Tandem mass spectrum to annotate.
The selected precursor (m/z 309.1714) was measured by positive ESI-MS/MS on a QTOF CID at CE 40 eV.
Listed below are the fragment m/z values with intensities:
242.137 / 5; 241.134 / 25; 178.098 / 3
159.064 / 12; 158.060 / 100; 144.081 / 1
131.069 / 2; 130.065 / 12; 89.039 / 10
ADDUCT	[M+H]+
FRAGMENTS	241.134 C15H17N2O+, 158.060 C10H8NO+, 130.065 C9H8N+
FORMULA	C18H20N4O
SMILES	c1cccc2cc(C(=O)N3CCCC3Cn3cccn3)n(C)c12
